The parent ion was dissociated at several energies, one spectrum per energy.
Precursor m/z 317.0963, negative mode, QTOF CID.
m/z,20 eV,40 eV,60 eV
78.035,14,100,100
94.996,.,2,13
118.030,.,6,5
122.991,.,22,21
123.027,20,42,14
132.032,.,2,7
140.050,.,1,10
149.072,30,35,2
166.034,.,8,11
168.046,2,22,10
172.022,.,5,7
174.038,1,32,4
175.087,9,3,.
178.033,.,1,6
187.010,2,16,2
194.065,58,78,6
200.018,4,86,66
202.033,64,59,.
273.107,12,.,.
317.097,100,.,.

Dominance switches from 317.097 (C16H17N2O3S-) to 78.035 (C5H4N-) across the collision energy range.
Precursor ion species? [M-H]-. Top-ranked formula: C16H18N2O3S. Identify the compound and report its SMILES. c1(C(=O)N(CC)C(C)Cc2ccsc2)cncc(C(=O)O)c1. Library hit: 5-{ethyl[1-(thiophen-3-yl)propan-2-yl]carbamoyl}pyridine-3-carboxylic acid.
